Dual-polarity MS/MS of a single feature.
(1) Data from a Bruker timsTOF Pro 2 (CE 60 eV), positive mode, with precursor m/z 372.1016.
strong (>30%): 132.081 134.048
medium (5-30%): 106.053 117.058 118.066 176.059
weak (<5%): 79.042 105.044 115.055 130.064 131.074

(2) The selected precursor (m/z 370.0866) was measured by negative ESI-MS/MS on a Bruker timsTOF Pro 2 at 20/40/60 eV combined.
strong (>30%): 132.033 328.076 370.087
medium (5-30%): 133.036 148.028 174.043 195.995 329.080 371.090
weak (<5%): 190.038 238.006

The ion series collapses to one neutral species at 371.0943 from 372.1016 as [M+H]+, 371.0939 from 370.0866 as [M-H]-.
Formula: C18H17N3O4S. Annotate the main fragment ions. from the [M-H]- precursor, 328.076 C16H14N3O3S-; 238.006 C12H4N3OS-; 174.043 C9H6N2O2-; 132.033 C7H4N2O-. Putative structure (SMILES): O=C1CC(=O)Nc2cc(S(=O)(=O)N3CCCc4ccccc43)ccc2N1.
